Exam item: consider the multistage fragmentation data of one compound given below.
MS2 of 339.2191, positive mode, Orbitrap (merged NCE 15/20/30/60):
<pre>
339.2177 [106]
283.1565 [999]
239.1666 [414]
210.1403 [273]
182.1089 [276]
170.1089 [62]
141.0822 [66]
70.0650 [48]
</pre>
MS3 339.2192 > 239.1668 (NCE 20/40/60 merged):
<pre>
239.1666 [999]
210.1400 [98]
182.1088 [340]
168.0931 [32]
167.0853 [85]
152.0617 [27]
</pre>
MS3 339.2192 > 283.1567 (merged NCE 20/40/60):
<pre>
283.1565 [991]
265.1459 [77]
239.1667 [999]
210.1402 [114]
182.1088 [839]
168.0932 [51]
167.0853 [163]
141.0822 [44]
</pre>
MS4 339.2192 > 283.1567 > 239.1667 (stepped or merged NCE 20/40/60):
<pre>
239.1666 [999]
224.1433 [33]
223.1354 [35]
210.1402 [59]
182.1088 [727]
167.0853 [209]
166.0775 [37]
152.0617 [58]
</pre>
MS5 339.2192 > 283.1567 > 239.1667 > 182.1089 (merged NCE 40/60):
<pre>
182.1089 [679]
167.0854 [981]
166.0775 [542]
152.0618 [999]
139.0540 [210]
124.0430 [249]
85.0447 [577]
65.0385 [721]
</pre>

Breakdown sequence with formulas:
C17H28FN4O2+ -(C5H8O2)-> C12H20FN4+
C17H28FN4O2+ -(C4H8)-> C13H20FN4O2+ -(CO2)-> C12H20FN4+ -(C3H7N)-> C9H13FN3+
ADDUCT	[M+H]+
FORMULA	C17H27FN4O2
SMILES	n1cnc(N(C)CC2CN(C(=O)OC(C)(C)C)C2)c(F)c1C(C)C
